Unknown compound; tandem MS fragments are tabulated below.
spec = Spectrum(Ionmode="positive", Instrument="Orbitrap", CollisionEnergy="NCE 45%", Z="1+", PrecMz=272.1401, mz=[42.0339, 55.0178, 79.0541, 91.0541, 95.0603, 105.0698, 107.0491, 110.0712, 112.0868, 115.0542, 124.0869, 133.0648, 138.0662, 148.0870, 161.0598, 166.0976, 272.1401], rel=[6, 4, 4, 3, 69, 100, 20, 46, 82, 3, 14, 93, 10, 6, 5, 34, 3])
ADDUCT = [M+H]+
FORMULA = C15H17N3O2
SMILES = Cc1n[nH]c(C)c1NC(=O)C1COc2ccccc2C1
